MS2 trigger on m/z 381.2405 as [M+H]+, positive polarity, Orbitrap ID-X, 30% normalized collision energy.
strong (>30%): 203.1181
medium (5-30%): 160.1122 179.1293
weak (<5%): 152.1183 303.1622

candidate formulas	C18H37FN2OS2 (+0.2 ppm), C21H28N6O (+2.0 ppm), C13H32N8O3S (+3.7 ppm); 21 CHNOPSFCl formulas within 5 ppm
formula	C21H28N6O
fragments	203.1181 C12H15N2O+, 179.1293 C9H15N4+, 160.1122 C11H14N+
smiles	Cc1nccc(N2CCN(C(=O)NC3CCCN(c4ccccc4)C3)CC2)n1
